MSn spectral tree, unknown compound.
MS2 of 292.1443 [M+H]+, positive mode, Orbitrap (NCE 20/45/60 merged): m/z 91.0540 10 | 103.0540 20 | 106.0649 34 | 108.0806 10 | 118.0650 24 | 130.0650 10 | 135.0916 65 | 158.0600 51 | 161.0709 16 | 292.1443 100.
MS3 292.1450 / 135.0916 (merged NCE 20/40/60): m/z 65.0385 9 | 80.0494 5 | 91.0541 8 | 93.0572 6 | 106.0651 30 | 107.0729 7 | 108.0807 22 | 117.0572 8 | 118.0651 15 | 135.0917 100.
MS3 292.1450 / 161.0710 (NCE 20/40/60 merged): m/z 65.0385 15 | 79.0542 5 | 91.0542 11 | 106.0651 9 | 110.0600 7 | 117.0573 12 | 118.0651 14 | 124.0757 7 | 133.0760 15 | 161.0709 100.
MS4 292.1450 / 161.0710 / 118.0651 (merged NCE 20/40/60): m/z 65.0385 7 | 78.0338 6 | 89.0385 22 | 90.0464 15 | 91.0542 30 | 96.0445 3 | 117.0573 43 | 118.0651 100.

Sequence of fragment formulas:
C18H18N3O+, minus C10H7NO gives C8H11N2+
C18H18N3O+, minus C9H9N gives C9H9N2O+, minus CHNO gives C8H8N+
- Composition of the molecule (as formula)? C18H17N3O
- Proposed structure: Cc1cccc2cc(C(=O)N3CCc4ncccc4C3)[nH]c12
